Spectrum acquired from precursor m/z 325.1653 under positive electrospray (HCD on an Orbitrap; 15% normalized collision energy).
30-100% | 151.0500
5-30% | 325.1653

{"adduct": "[M+H]+", "formula": "C18H20N4O2", "smiles": "O=C(c1cnn2c1OCCC2)N1CCN(C2CC2)c2ccccc21"}
